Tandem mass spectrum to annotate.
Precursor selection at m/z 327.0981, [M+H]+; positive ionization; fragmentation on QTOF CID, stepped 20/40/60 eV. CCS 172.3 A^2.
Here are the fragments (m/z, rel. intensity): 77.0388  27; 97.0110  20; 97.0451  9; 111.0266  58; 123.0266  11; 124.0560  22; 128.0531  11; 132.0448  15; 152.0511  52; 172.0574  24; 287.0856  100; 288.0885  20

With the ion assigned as [M+H]+, the free molecule has mass 327.0981 - 1.0073 = 326.0908.
Formula: C15H16F2N2O2S, +2.4 ppm, RDBE 8 (one of 78 candidates at 10 ppm).
Product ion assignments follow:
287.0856 C15H15N2O2S+, loss of F2H2
172.0574 C8H8F2NO+, loss of C7H9NOS
152.0511 C8H7FNO+, loss of C7H10FNOS
124.0560 C7H7FN+, loss of C8H10FNO2S
111.0266 C6H7S+, loss of C9H10F2N2O2
97.0110 C5H5S+, loss of C10H12F2N2O2
77.0388 C6H5+, loss of C9H12F2N2O2S; phenyl
Explained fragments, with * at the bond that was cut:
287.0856 *C(*)Oc1ccccc1NCC(=O)NCCc1cccs1
172.0574 *CNc1ccccc1OC(F)F
111.0266 *CCc1cccs1
97.0110 *Cc1cccs1
Here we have 2-{[2-(difluoromethoxy)phenyl]amino}-N-[2-(thiophen-2-yl)ethyl]acetamide, C15H16F2N2O2S, whose SMILES is c1ccc(CCNC(=O)CNc2ccccc2OC(F)F)s1.
